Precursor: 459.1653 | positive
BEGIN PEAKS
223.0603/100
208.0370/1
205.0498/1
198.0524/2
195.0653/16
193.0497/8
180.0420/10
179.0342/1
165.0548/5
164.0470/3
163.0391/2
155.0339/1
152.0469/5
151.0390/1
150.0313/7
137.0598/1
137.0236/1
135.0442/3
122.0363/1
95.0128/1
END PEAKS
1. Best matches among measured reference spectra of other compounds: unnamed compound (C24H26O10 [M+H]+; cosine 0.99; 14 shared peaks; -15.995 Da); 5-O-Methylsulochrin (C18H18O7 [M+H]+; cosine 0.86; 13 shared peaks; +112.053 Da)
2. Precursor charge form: [M+H]+
3. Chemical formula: C24H26O9
4. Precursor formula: C24H27O9+
5. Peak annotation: 223.0603 C11H11O5+, 195.0653 C10H11O4+, 193.0497 C10H9O4+, 180.0420 C9H8O4+, 150.0313 C8H6O3+
6. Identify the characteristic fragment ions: 135.0442 = methylenedioxybenzyl or methoxybenzoyl
7. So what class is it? Benzene and substituted derivatives / Benzophenones
8. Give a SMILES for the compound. c1(OC)cc(OC)cc(C(=O)OC)c1C(=O)c1c(OC)cc2c(c1O)C1CCCC(C)(O2)O1
9. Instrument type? Orbitrap ID-X
10. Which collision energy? NCE 60
